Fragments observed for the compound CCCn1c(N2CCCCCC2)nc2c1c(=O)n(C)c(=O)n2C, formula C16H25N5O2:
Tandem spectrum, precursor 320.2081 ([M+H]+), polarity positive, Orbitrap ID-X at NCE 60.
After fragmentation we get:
MAJOR (>30%): 193.1447 221.1398 278.1616 125.1070. MODERATE (5-30%): 208.0829 55.0540 206.1162 98.0962 69.0444 196.0829 192.1132 84.0804.
